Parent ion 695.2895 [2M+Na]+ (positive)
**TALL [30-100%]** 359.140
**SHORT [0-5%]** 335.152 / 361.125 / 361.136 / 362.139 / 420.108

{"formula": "C17H24N2O3S", "precursor_ion": "C34H48N4NaO6S2+", "fragments": "359.140 C17H24N2NaO3S+", "instrument": "Bruker timsTOF Pro 2", "collision_energy": "20 eV", "ccs": "251.8"}
